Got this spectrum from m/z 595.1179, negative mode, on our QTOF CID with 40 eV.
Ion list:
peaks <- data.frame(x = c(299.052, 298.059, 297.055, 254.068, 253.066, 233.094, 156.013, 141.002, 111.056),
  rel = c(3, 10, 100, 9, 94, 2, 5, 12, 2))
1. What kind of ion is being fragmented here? [2M-H]-
2. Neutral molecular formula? C12H14N2O5S
3. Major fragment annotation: 297.055 C12H13N2O5S-, 156.013 C6H6NO2S-, 141.002 C6H5O2S-
4. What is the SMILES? O=C(CNS(=O)(=O)c1ccc(C(=O)O)cc1)NC1CC1
